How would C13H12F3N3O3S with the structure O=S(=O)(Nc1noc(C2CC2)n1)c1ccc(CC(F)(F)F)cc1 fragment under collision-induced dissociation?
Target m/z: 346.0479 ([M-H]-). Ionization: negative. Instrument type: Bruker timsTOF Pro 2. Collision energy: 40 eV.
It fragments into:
big peaks, 30-100%:
159.0431; 223.0051
mid-size peaks, 5-30%:
175.0373; 263.0104
small peaks, 0-5%:
139.0361
